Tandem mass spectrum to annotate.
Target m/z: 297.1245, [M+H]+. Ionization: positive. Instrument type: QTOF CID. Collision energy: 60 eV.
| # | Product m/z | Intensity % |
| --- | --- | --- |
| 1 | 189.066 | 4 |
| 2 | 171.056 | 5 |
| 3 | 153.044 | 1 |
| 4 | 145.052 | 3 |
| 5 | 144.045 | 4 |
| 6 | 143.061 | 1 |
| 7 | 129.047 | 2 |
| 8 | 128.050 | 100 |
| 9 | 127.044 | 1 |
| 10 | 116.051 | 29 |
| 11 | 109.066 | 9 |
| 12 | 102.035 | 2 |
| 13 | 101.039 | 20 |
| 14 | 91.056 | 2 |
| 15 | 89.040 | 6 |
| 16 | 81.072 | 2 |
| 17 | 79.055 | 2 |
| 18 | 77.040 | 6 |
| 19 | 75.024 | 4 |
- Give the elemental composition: C17H16N2O3
- What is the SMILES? Cc1ccc(C(C)NC(=O)c2cc(O)nc3ccccc23)o1
